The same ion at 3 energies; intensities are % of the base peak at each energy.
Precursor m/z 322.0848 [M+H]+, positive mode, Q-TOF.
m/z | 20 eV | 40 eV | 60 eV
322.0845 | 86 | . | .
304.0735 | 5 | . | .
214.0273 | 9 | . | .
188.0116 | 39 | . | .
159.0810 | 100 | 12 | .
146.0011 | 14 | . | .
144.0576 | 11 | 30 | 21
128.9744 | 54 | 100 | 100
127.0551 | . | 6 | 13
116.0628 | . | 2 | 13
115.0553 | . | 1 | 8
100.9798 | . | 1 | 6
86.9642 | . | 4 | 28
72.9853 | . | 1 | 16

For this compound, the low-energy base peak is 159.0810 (C11H11O+) and the high-energy base peak is 128.9744 (C5H2ClO2+).
fragments	188.0116 C7H7ClNO3+, 159.0810 C11H11O+, 146.0011 C5H5ClNO2+, 128.9744 C5H2ClO2+, 127.0551 C10H7+, 116.0628 C9H8+, 72.9853 C3H2Cl+
formula	C16H16ClNO4
smiles	COc1cccc(C2CC(O)CN2C(=O)c2ccoc2Cl)c1
